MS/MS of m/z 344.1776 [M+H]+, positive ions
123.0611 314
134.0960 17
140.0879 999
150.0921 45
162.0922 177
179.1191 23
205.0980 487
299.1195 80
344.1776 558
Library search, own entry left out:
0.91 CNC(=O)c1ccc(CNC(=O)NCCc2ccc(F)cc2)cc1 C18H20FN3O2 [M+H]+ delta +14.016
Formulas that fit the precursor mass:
C13H28Cl2FN5 (-0.7 ppm), C19H22FN3O2 (+2.1 ppm), C17H30NO2PS (-9.2 ppm); 46 CHNOPSFCl formulas within 10 ppm
Candidate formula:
C19H22FN3O2
Structure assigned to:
N-ethyl-4-[({[2-(3-fluorophenyl)ethyl]carbamoyl}amino)methyl]benzamide
Give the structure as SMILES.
CCNC(=O)c1ccc(CNC(=O)NCCc2cccc(F)c2)cc1
Which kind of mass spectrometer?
Bruker timsTOF Pro 2
Energy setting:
20 eV
Collision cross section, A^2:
177.3
